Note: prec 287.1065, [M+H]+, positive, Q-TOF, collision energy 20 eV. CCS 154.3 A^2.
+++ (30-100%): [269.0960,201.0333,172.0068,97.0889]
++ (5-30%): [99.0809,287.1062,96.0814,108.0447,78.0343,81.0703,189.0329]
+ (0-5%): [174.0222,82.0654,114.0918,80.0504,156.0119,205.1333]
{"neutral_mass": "286.0987", "precursor_ion": "C12H19N2O4S+", "fragments": "269.0960 C12H17N2O3S+; 201.0333 C7H9N2O3S+; 172.0068 C6H6NO3S+", "neutral_losses": "H2O (water) to 269.0960", "formula": "C12H18N2O4S", "rdbe": "5", "groups": "alcohol, methoxy, sulfonamide, pyridine, pyrrolidine", "smiles": "COc1ncccc1S(=O)(=O)N1CCCC1(C)CO", "name": "{1-[(2-methoxypyridin-3-yl)sulfonyl]-2-methylpyrrolidin-2-yl}methanol"}
